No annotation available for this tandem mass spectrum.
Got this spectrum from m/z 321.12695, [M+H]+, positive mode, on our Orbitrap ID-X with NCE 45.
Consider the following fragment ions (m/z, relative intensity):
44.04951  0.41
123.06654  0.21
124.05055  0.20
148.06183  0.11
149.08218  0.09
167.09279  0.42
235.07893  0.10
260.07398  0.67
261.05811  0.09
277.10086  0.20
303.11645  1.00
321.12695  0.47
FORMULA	C14H14F2N6O
GROUPS	alcohol; aniline nitrogen; benzene ring; pyrazole; pyrimidine; aryl fluoride
SMILES	Cn1ncc2c(NCCO)nc(Nc3ccc(F)c(F)c3)nc21
